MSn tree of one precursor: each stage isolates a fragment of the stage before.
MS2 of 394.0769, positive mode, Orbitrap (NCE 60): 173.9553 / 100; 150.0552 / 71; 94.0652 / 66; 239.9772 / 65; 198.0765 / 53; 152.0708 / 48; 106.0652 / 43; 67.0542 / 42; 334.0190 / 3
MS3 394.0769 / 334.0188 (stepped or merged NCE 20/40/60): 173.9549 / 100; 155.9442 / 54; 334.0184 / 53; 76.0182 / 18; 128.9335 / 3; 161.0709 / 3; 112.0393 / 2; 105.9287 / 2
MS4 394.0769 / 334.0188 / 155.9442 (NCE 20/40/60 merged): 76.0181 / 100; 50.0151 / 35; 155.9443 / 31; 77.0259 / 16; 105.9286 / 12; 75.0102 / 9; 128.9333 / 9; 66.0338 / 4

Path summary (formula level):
C17H21BrN3O3+, minus C3H8O gives C14H13BrN3O2+, minus C9H10N2O2 gives C5H3BrN+
1. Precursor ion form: [M+H]+
2. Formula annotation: C17H20BrN3O3
3. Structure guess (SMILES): O=C(c1coc(C2CCOCC2)n1)N(c1ccc(Br)cn1)C(C)C
